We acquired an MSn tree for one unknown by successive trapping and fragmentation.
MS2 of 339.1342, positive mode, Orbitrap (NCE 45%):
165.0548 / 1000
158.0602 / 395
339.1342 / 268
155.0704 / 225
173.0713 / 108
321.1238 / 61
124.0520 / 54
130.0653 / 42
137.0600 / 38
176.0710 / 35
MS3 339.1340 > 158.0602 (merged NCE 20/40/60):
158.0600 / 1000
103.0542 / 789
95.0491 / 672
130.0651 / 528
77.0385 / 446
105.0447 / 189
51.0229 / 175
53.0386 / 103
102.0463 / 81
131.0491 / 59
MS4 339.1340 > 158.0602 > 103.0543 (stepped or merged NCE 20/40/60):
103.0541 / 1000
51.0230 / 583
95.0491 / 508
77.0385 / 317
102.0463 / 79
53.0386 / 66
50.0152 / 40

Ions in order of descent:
C19H19N2O4+ -(C9H11NO3)-> C10H8NO+ -(C2HNO)-> C8H7+
Give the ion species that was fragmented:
[M+H]+
Anyone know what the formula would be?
C19H18N2O4
Structure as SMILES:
COc1cc(OC)cc(C(=O)NCc2cncc(-c3ccco3)c2)c1
